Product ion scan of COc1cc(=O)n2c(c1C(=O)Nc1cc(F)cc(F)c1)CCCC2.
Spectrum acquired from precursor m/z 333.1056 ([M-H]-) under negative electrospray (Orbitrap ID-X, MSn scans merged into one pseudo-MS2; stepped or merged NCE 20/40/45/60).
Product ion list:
mass: 178.0872 163.0639 162.0560 148.0769 128.0316 120.0455 94.0298 88.0193
RelativeIntensity: 46 61 100 46 30 64 81 30
ann: [C10H12NO2-] [C9H9NO2-] [C9H8NO2-] [C9H10NO-] [C6H4F2N-] [C7H6NO-] [C5H4NO-] [C6H2N-]
